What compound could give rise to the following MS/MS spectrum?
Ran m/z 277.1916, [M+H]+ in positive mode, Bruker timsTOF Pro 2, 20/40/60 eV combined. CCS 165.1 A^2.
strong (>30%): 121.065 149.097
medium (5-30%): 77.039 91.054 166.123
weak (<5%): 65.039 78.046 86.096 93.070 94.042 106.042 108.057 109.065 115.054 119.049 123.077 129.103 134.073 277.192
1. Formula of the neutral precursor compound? C16H24N2O2
2. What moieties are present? methoxy; urea; benzene ring
3. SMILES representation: CC1CC(NC(=O)NC(C)Cc2cccc(OC)c2)C1
